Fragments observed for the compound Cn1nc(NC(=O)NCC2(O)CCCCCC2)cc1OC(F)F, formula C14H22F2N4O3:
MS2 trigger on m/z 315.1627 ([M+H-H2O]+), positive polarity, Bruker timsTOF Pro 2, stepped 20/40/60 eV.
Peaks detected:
81.070[0.03],109.102[0.13],126.128[0.04],140.046[0.53],190.043[0.82],207.069[1.00],219.071[0.03],315.163[0.08]
